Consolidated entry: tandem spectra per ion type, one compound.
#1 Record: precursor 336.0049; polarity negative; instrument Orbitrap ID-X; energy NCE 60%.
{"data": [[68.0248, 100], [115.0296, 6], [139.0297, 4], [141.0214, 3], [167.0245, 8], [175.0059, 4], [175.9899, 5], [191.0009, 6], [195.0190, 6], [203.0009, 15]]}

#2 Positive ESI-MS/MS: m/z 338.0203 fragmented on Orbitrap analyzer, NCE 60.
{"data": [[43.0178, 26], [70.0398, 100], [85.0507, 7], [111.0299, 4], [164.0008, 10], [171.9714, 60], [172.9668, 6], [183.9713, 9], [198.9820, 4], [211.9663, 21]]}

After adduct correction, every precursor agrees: 337.0122 from 336.0049 as [M-H]-, 337.0130 from 338.0203 as [M+H]+.
Q: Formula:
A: C13H9Cl2N5O2
Q: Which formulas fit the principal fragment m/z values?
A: from the [M-H]- precursor, 203.0009 C10H4ClN2O-, 195.0190 C11H3N2O2-, 175.9899 C9H3ClNO-, 68.0248 C2H2N3-
Q: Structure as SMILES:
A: Cc1onc(-c2c(Cl)cccc2Cl)c1C(=O)Nn1cnnc1
